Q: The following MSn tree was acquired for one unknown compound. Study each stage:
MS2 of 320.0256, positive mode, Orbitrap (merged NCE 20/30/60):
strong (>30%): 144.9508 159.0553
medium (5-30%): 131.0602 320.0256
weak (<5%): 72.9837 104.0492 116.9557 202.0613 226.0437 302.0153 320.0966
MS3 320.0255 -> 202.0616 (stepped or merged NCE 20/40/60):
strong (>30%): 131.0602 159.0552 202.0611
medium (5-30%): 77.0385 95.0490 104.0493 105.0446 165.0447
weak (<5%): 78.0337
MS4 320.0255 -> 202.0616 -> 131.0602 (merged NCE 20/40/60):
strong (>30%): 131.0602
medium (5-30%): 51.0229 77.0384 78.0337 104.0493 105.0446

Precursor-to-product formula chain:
C14H11ClN3O2S+ -(C4H3ClS)-> C10H8N3O2+ -(C2HNO2)-> C8H7N2+
Q: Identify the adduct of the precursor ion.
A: [M+H]+
Q: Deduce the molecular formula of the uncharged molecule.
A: C14H10ClN3O2S
Q: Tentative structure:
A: O=C(NCc1nccnc1-c1ccoc1)c1ccc(Cl)s1
